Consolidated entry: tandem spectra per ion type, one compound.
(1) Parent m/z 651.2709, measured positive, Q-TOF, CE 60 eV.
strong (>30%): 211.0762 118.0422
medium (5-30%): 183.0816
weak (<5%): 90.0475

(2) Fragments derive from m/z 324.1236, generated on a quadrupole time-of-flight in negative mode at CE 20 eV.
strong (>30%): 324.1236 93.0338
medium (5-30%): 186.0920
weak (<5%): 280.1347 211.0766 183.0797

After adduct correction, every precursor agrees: 325.1318 from 651.2709 as [2M+H]+; 325.1309 from 324.1236 as [M-H]-.
- Identify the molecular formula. C19H19NO4
- Main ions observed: from the [2M+H]+ precursor, 211.0762 C14H11O2+; 183.0816 C13H11O+; 118.0422 C8H6O+
- Give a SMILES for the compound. O=C(O)C1CCCN1C(=O)c1ccc(COc2ccccc2)cc1
- Compound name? 1-[4-(phenoxymethyl)benzoyl]pyrrolidine-2-carboxylic acid
